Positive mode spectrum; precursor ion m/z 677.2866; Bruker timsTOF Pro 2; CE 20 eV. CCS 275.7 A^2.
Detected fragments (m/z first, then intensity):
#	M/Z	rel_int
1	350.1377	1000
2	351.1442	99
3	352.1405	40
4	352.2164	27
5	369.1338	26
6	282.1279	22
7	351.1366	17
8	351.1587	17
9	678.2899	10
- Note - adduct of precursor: [2M+Na]+
- Which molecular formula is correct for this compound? C20H17N5
- Annotated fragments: 350.1377 C20H17N5Na+
